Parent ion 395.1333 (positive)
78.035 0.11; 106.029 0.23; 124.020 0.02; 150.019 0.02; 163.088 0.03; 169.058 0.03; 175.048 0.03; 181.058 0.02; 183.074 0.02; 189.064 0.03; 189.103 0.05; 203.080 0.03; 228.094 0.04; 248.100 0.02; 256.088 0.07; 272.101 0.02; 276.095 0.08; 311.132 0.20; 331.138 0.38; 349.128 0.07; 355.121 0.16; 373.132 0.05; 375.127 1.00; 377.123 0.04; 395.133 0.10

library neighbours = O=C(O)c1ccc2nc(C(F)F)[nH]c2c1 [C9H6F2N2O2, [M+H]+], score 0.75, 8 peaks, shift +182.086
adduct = [M+H]+
formula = C18H17F3N4O3
fragments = 377.123 C18H16F3N4O2+, 375.127 C18H17F2N4O3+, 355.121 C18H16FN4O3+, 349.128 C17H16F3N4O+, 189.064 C8H8F3N2+
smiles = N1(c2ccc(C(F)(F)F)cn2)CCCN(C(=O)c2ccc(C(=O)O)nc2)CC1
instrument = Bruker timsTOF Pro 2
collision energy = 20/40/60 eV combined
ccs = 186.9
